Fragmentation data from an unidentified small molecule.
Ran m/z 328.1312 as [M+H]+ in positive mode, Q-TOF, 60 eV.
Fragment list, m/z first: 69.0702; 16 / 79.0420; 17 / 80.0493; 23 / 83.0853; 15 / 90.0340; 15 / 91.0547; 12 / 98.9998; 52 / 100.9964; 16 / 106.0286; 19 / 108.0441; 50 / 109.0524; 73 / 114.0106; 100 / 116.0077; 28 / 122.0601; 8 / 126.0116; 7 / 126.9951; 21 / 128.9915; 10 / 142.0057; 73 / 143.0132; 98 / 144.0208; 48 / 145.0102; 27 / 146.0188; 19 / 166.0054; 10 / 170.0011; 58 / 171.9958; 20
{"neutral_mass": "327.1237", "precursor_ion": "C16H23ClNO4+", "fragments": "170.0011 C7H5ClNO2+, 144.0208 C6H7ClNO+, 143.0132 C9H3O2+, 142.0057 C6H5ClNO+, 114.0106 C5H5ClN+, 109.0524 C6H7NO+, 108.0441 C6H6NO+, 98.9998 C5H4Cl+", "formula": "C16H22ClNO4", "rdbe": "6", "groups": "carboxylic acid, amide, benzene ring, aryl chloride", "smiles": "OC(=O)C(CC)(CC)CC(=O)Nc1cccc(Cl)c1OCC"}
